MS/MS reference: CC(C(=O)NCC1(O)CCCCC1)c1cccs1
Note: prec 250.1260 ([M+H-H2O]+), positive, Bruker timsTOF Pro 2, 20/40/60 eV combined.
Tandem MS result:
s > 30 %: 95.0862, 111.0271, 112.1128, 250.1270
m 5–30 %: 77.0395, 140.0536, 156.0484, 168.0483
